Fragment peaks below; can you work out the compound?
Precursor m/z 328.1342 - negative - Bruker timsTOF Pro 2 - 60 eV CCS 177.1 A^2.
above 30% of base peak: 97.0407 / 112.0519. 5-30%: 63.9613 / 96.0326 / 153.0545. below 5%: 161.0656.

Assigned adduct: [M-H]-. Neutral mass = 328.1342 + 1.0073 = 329.1415 Da.
Candidate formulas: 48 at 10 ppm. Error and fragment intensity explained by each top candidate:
C12H17F2N7O2 +0.9 ppm, 96%
C14H23N3O4S +1.7 ppm, 100%
C9H24ClN7O2S +4.3 ppm, 100%
C13H26F2NO2PS +7.5 ppm, 100%
Result: C14H23N3O4S (+1.7 ppm, RDBE 5). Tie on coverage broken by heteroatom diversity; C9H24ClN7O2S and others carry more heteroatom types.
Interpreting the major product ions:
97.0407 C4H5N2O-, loss of C10H17NO3S
96.0326 C4H4N2O-, loss of C10H18NO3S
63.9613 O2S-, loss of C14H22N3O2
Fragment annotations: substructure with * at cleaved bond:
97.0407 *Nc1cc(C)on1
96.0326 *Nc1cc(C)on1
Match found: C14H23N3O4S / C1CCCC(CS(=O)(=O)N(C)CC(=O)Nc2cc(C)on2)C1
